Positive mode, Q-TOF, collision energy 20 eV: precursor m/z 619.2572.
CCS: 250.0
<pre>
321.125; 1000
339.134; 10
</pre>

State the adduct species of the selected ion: [2M+Na]+. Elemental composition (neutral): C14H22N2O3S.
